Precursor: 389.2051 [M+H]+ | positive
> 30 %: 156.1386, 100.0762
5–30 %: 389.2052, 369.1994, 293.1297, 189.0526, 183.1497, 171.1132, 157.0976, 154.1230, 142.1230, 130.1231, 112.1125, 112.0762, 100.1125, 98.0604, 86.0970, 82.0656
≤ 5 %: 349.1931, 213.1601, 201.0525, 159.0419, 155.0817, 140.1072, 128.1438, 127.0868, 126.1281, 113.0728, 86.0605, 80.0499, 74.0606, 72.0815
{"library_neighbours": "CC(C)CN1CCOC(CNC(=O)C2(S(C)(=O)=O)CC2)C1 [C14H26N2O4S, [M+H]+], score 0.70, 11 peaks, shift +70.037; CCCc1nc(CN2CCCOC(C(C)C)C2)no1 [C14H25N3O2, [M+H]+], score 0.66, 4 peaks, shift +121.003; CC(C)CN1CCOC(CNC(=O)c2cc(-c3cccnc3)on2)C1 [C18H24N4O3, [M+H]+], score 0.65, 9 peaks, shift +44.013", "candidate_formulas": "C19H27F3N2O3 (+1.1 ppm), C12H24F4N8O2 (+5.1 ppm), C18H35Cl2FO3 (+8.0 ppm), C14H34Cl2N6S (+9.2 ppm); 82 CHNOPSFCl formulas within 10 ppm", "formula": "C19H27F3N2O3", "fragments": "369.1994 C19H27F2N2O3+, 189.0526 C9H8F3O+, 171.1132 C8H15N2O2+, 156.1386 C9H18NO+, 154.1230 C9H16NO+, 142.1230 C8H16NO+, 112.0762 C6H10NO+, 100.0762 C5H10NO+", "neutral_losses": "FH (hydrogen fluoride) to 369.1994", "smiles": "Cc1cc(C(F)(F)F)ccc1OCC(=O)NCC1CN(CC(C)C)CCO1", "name": "2-[2-methyl-4-(trifluoromethyl)phenoxy]-N-{[4-(2-methylpropyl)morpholin-2-yl]methyl}acetamide", "instrument": "Bruker timsTOF Pro 2", "collision_energy": "40 eV", "ccs": "182.7"}
